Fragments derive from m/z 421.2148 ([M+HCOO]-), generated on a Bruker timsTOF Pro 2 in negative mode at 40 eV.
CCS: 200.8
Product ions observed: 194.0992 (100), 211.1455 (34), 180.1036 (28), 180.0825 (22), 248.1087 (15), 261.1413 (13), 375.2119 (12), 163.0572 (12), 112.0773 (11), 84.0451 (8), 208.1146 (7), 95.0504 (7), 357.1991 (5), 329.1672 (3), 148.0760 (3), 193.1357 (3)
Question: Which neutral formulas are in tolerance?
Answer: C21H29FN2O3 (+1.0 ppm), C16H29F5N2O2 (+4.5 ppm), C14H26F2N8O2 (+5.1 ppm), C21H32ClF3 (+5.7 ppm), C17H33FN4S2 (+9.4 ppm); 45 CHNOPSFCl formulas within 10 ppm
Question: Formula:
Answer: C21H29FN2O3
Question: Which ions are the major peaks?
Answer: 211.1455 C11H19N2O2-, 194.0992 C11H13FNO-, 180.1036 C10H14NO2-
Question: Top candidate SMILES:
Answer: CC(CC(=O)N1CCC(O)(CNC(=O)CC2(C)CC2)C1)c1cccc(F)c1
Question: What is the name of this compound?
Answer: N-({1-[3-(3-fluorophenyl)butanoyl]-3-hydroxypyrrolidin-3-yl}methyl)-2-(1-methylcyclopropyl)acetamide
